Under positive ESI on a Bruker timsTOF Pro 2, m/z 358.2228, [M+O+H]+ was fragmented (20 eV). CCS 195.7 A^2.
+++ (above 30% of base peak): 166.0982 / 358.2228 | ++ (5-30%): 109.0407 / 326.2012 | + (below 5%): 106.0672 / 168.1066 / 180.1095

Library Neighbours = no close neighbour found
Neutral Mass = 341.2216
Formula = C19H27N5O
Precursor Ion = C19H28N5O2+
Fragments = 166.0982 C8H12N3O+; 109.0407 C5H5N2O+
Rdbe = 9
Groups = amide; tertiary amine; aniline nitrogen; benzene ring; piperazine; pyrazole
Smiles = Cc1cccc(N2CCN(CCCNC(=O)c3cn[nH]c3C)CC2)c1
